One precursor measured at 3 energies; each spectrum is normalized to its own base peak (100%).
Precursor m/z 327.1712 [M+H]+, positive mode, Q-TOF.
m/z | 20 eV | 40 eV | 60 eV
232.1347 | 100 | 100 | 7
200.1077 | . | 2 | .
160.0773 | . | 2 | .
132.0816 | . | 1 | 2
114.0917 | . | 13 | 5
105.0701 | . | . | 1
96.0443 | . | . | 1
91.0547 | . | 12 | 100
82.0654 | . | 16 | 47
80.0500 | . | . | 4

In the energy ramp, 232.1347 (C14H18NO2+) starts as the base peak and 91.0547 (C7H7+) ends as it.
Question: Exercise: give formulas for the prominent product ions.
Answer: 232.1347 C14H18NO2+; 114.0917 C6H12NO+; 91.0547 C7H7+; 82.0654 C5H8N+
Question: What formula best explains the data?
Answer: C19H22N2O3
Question: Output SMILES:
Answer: COC1CC(COc2cccnc2)N(C(=O)Cc2ccccc2)C1
